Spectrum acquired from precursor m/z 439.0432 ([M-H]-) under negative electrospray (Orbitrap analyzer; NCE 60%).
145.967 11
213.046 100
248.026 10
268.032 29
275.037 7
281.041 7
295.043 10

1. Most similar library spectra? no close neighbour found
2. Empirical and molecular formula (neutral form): C18H12ClF3N4O4
3. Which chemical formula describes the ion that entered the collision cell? C18H11ClF3N4O4-
4. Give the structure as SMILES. Nc1nc(-n2cc(C(=O)O)c(=O)c3cc(F)c(N4CC(O)C4)c(Cl)c32)c(F)cc1F
5. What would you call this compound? Delafloxacin
